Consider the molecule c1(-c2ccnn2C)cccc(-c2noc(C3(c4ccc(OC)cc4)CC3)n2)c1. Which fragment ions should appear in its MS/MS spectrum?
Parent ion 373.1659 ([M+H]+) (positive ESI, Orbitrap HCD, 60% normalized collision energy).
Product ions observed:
strong (>30%): 91.054 [C7H7+] 147.080 [C10H11O+]
medium (5-30%): 107.049 [C7H7O+] 115.054 [C9H7+] 117.070 [C9H9+] 119.085 [C9H11+] 132.057 184.087
